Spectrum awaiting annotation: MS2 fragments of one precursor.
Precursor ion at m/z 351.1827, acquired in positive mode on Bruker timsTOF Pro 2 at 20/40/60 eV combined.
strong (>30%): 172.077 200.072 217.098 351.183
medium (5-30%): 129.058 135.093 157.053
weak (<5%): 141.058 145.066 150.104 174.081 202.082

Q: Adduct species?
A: [M+H]+
Q: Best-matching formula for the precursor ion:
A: C20H23N4O2+
Q: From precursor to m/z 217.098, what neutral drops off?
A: C8H10N2
Q: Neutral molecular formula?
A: C20H22N4O2
Q: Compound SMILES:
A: c1c(OC)ccc2cc(C(=O)NC3CCCc4c3cnn4C)c(C)nc12
